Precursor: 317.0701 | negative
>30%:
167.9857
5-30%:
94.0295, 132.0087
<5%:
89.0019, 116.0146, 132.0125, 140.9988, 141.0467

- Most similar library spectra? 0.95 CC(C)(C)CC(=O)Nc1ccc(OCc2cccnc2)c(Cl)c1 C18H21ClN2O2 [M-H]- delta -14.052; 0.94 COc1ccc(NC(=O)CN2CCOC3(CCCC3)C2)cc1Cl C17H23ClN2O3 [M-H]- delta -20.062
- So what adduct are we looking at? [M-H]-
- Formula: C16H15ClN2O3
- The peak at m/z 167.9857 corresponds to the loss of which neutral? C9H11NO
- RDBE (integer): 10
- What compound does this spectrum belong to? (2S)-N-[3-chloro-4-(pyridin-4-yloxy)phenyl]oxolane-2-carboxamide
- Propose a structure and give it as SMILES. O=C(Nc1ccc(Oc2ccncc2)c(Cl)c1)C1CCCO1
- Instrument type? Bruker timsTOF Pro 2
- Energy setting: 60 eV
- CCS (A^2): 178.7
